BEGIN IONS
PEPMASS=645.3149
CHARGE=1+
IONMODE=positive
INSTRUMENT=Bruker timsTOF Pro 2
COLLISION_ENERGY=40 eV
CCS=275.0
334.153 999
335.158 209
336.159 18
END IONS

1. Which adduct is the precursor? [2M+Na]+
2. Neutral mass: 311.1634
3. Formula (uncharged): C18H21N3O2
4. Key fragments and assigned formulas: 334.153 C18H21N3NaO2+
